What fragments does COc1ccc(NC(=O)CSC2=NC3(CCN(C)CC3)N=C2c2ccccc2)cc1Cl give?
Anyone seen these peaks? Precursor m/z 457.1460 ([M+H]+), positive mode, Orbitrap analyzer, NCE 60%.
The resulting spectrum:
mz = 184.100; relInt = 1000; label = C12H12N2+
mz = 70.065; relInt = 936; label = C4H8N+
mz = 183.092; relInt = 756; label = C12H11N2+
mz = 215.064; relInt = 741; label = C12H11N2S+
mz = 162.037; relInt = 604
mz = 58.065; relInt = 467; label = C3H8N+
mz = 216.072; relInt = 440; label = C12H12N2S+
mz = 96.081; relInt = 427; label = C6H10N+
